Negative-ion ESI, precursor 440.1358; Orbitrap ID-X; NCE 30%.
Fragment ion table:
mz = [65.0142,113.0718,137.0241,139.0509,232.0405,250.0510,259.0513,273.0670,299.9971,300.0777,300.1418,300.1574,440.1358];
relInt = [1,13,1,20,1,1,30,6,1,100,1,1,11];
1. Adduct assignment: [M-H]-
2. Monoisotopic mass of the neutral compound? 441.1446
3. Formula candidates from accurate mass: C18H33Cl2N3OS2 (-2.6 ppm), C19H22F3N5O2S (-3.5 ppm), C16H32Cl2F2NO4P (+3.8 ppm); 108 CHNOPSFCl formulas within 5 ppm
4. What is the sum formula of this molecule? C19H22F3N5O2S
5. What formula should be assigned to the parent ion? C19H21F3N5O2S-
6. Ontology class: Amino acids, peptides, and analogues
7. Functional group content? amide; urea; pyridine; pyrrolidine; thiazole; trifluoromethyl
8. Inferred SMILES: C(N)(=O)C1CCCN1C(=O)Nc1nc(C)c(-c2ccnc(C(C)(C)C(F)(F)F)c2)s1
9. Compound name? alpelisib
